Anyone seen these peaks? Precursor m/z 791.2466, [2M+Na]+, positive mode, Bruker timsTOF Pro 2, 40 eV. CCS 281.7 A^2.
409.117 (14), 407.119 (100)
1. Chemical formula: C16H24N4O3S2
2. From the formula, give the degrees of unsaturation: 7
